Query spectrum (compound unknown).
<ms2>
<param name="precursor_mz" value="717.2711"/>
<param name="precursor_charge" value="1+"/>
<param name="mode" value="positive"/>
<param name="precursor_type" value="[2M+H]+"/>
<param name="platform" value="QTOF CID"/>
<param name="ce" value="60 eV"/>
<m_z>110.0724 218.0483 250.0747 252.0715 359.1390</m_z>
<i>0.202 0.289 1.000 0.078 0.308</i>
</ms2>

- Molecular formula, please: C17H19ClN6O
- Groups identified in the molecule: methoxy, nitrile, pyridine, pyrrolidine, aryl chloride
- Please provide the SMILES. COC1CC(c2nnc3n2CCC3)N(c2ncc(Cl)c(C)c2C#N)C1
